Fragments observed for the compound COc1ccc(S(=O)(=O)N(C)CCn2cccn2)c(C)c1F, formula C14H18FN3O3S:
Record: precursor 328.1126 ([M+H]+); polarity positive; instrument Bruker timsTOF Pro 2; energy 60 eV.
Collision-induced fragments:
Mz = np.array([77.0387, 81.0448, 83.0295, 89.0389, 91.0545, 93.0336, 95.0298, 96.0373, 105.0339, 107.0301, 109.0454, 112.0323, 121.0289, 123.0249, 124.0324, 126.0480, 127.0555, 139.0560, 155.0515])
rel = np.array([21, 4, 37, 3, 19, 3, 10, 81, 16, 3, 100, 6, 4, 10, 49, 2, 3, 63, 20])
label = ["C6H5+", "C4H5N2+", "", "C7H5+", "C7H7+", "", "C6H4F+", "C6H5F+", "C7H5O+", "C7H4F+", "C7H6F+", "", "", "C7H4FO+", "", "", "C7H8FO+", "C8H8FO+", ""]
